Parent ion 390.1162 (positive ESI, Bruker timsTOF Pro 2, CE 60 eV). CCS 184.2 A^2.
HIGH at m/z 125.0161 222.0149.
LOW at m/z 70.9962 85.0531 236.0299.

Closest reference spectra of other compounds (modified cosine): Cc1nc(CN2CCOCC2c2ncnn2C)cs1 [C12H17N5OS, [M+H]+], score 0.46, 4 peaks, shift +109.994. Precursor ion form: [M+H]+. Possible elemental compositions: C12H24NO11P (+0.6 ppm), C10H18F3N7O4S (-1.0 ppm), C18H20ClN5OS (+3.1 ppm), C16H13F6N5 (+3.6 ppm); 142 CHNOPSFCl formulas within 10 ppm. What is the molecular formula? C18H20ClN5OS. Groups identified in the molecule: tertiary amine, benzene ring, morpholine, thiazole, aryl chloride. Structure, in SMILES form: Cn1ncnc1C1COCCN1Cc1csc(Cc2ccc(Cl)cc2)n1.
